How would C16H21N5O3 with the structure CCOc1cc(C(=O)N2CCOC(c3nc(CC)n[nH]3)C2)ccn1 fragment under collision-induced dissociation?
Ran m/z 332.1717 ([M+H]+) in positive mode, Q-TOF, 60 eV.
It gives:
66.034;53
67.018;27
78.034;16
94.029;100
105.045;8
121.041;20
122.025;38
122.061;11
138.066;9
140.035;9
150.056;21
151.098;17
160.087;14
187.099;10
188.083;12
205.108;9
